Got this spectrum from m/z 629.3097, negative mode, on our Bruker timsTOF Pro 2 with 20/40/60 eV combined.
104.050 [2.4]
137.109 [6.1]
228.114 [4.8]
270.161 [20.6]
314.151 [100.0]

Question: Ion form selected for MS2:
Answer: [2M-H]-
Question: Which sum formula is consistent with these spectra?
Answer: C17H21N3O3
Question: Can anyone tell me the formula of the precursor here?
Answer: C34H41N6O6-
Question: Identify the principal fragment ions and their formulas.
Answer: 314.151 C17H20N3O3-, 270.161 C16H20N3O-, 137.109 C8H13N2-
Question: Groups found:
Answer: carboxylic acid; amide; benzene ring; pyrazole
Question: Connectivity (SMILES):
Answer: CCCn1nc(C)c(C(=O)NCc2cccc(C(=O)O)c2)c1C
